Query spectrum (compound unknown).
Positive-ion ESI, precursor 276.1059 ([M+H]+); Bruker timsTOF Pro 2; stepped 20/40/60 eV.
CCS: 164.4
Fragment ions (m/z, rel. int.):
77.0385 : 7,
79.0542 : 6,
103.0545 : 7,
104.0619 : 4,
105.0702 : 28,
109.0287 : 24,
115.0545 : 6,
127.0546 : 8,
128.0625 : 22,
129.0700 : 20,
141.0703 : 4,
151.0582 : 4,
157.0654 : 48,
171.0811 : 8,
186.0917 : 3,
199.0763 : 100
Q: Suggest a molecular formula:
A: C15H17NO2S
Q: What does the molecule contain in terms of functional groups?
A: amide, thioether, benzene ring, furan
Q: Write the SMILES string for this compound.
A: CSCc1cccc(CNC(=O)c2ccoc2C)c1
Q: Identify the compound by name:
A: 2-methyl-N-({3-[(methylsulfanyl)methyl]phenyl}methyl)furan-3-carboxamide
